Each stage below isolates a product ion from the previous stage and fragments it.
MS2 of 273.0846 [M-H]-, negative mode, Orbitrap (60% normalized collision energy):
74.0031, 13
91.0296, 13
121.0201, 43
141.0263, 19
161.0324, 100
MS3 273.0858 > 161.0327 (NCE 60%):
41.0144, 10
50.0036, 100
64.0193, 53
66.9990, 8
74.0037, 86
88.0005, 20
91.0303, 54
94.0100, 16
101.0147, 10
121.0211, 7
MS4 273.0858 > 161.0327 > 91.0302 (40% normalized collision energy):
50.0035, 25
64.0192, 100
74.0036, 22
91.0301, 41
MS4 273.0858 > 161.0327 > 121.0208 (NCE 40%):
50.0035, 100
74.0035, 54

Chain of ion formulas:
C12H12F3N2O2- -(C6H8O2)-> C6H4F3N2- -(CHF3)-> C5H3N2-
C12H12F3N2O2- -(C6H8O2)-> C6H4F3N2- -(F2H2)-> C6H2FN2-
Molecular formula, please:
C12H13F3N2O2
Resolved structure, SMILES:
CC1CN(c2ncccc2C(F)(F)F)CC1C(=O)O
